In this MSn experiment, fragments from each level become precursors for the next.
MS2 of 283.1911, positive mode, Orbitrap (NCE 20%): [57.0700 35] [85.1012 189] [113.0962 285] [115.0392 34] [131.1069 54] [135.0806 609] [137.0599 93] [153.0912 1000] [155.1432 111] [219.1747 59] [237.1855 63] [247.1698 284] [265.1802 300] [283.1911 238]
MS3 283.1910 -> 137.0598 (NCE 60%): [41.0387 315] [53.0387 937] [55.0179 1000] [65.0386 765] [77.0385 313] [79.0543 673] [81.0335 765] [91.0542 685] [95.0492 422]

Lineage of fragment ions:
C16H27O4+ -(C8H18O2)-> C8H9O2+
In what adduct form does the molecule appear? [M+H]+
Composition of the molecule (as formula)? C16H26O4
Pathway/superclass/class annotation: Polyketides / Meroterpenoids
Elucidated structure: C12=C(OC(C(O)CCCCCC)CC1)C(O)CCC2=O
Common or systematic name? Koninginin E
